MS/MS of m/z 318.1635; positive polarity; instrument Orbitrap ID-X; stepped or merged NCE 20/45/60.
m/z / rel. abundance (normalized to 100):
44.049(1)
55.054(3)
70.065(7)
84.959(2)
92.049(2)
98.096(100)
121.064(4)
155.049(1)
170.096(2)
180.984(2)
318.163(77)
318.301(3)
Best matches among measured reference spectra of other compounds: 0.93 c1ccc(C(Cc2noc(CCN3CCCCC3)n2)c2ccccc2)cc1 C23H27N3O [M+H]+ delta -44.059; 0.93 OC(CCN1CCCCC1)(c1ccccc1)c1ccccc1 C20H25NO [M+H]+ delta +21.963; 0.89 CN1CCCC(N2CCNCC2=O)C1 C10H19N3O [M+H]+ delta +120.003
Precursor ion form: [M+H]+
Formulas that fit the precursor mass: C11H22F3N3O4 (-0.1 ppm), C17H23N3OS (+0.1 ppm), C9H25ClFN7S (-0.8 ppm), C14H24FN3O2S (-3.5 ppm), C12H23F4N3S (+4.2 ppm); 14 CHNOPSFCl formulas within 5 ppm
Formula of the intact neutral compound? C17H23N3OS
Determine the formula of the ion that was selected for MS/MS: C17H24N3OS+
Hydrogen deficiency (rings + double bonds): 8
Proposed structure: N#Cc1c(NC(=O)CN2CCCCC2)sc2c1CCCCC2
